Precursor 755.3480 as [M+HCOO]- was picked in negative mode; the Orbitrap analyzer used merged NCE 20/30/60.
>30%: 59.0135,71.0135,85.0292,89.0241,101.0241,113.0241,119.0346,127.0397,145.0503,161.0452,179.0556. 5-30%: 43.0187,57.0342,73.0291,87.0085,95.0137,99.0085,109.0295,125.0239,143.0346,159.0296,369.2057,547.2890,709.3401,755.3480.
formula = C36H54O14
smiles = C1(OC)C(O)C(OC2CCC3(C=O)C(CCC4C3CCC3(C)C(C5=CC(=O)OC5)CCC43O)C2)OC(C)C1OC1OC(CO)C(O)C(O)C1O
name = Boivinide A
